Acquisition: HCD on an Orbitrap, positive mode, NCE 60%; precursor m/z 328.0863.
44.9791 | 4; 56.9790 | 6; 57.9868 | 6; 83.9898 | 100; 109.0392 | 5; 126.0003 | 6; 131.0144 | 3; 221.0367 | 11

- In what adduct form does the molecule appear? [M+H]+
- Neutral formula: C15H13N5O2S
- Report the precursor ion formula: C15H14N5O2S+
- Any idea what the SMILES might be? Cc1ccc(OCc2nnc3sc(-c4cc(C)on4)nn23)cc1
